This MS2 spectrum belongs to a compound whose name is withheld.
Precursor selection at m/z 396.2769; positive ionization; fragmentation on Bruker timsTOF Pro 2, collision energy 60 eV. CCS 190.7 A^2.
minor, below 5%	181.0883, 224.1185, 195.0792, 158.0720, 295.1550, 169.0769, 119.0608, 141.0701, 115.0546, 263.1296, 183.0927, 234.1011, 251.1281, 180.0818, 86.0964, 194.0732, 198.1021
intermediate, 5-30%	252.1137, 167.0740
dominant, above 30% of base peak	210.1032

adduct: [M+H]+
formula: C23H33N5O
smiles: Cc1nc2c3ccccc3nn2c(C)c1CCC(=O)NCCN(C(C)C)C(C)C
name: N-{2-[bis(propan-2-yl)amino]ethyl}-3-{2,4-dimethylpyrimido[1,2-b]indazol-3-yl}propanamide
